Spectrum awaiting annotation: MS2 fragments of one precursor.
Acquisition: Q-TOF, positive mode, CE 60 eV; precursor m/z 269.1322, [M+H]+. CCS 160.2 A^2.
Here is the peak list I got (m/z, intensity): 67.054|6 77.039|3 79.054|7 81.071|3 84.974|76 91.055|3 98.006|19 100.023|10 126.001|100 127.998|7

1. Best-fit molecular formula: C13H20N2O2S
2. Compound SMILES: Cc1nscc1C(=O)NCC1CCOC1C(C)C
